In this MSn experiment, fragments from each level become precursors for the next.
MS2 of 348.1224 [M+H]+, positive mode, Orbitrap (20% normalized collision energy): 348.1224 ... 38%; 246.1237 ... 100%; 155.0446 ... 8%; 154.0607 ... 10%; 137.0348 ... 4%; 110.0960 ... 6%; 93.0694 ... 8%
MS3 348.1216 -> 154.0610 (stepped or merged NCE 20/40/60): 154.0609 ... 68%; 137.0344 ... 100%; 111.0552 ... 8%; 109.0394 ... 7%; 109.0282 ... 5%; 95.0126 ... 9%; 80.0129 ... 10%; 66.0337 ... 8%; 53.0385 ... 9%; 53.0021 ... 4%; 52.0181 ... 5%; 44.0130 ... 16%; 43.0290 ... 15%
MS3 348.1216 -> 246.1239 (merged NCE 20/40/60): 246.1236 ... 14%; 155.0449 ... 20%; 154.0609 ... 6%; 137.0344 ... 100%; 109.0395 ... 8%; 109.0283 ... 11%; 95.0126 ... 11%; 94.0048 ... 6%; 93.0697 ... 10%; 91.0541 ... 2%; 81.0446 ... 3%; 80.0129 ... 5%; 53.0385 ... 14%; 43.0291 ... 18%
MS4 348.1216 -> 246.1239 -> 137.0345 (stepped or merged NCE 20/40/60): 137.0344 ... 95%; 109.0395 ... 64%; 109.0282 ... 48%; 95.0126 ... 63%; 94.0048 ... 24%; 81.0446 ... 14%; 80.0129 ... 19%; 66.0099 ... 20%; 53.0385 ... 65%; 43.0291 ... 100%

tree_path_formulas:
C16H19ClN5O2+ -(C10H11ClN2)-> C6H8N3O2+
C16H19ClN5O2+ -(C3H3ClN2)-> C13H16N3O2+ -(C7H11N)-> C6H5N2O2+
{"formula": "C16H18ClN5O2", "smiles": "Cn1nc(C(=O)N2C3CCC2CC(n2cc(Cl)cn2)C3)ccc1=O"}
